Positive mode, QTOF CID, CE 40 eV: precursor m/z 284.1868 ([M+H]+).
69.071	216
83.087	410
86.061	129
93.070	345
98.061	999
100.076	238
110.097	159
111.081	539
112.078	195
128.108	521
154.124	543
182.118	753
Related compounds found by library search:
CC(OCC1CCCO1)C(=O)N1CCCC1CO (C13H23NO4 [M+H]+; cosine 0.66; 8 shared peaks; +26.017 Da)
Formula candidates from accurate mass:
C8H25N7O2S (+1.7 ppm), C15H25NO4 (+4.1 ppm), C15H26ClN3 (-7.1 ppm), C10H26ClN5O2 (+7.1 ppm), C10H23F2N5O2 (-8.7 ppm); 12 CHNOPSFCl formulas within 10 ppm
Deduce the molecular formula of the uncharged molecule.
C15H25NO4
Annotated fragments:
182.118 C10H16NO2+; 154.124 C9H16NO+; 128.108 C7H14NO+; 111.081 C7H11O+; 98.061 C5H8NO+
SMILES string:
C(C(C)C)C(CC(=O)O)C(=O)N1CCOCC2(CC2)C1
